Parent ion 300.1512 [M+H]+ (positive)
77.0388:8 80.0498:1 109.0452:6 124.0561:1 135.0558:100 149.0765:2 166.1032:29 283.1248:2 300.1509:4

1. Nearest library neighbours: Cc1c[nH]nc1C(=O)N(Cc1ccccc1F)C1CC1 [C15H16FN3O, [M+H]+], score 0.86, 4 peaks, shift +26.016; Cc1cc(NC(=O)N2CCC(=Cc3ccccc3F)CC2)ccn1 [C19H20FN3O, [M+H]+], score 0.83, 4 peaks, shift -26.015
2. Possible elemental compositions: C19H22ClN (-0.5 ppm), C17H18FN3O (+1.8 ppm), C12H21N5O2S (+7.8 ppm); 26 CHNOPSFCl formulas within 10 ppm
3. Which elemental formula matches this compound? C17H18FN3O
4. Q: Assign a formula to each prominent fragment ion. 166.1032 C10H13FN+, 135.0558 C7H7N2O+, 77.0388 C6H5+
5. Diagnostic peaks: 109.0452 = fluorobenzyl, 77.0388 = phenyl
6. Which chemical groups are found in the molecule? amide, benzene ring, pyrazole, aryl fluoride
7. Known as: N-{1-[(4-fluorophenyl)methyl]cyclopropyl}-1H,4H,5H,6H-cyclopenta[c]pyrazole-3-carboxamide
8. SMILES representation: C1CC1(Cc1ccc(F)cc1)NC(=O)c1n[nH]c2c1CCC2
9. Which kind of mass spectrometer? Bruker timsTOF Pro 2
10. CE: stepped 20/40/60 eV
11. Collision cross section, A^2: 168.7
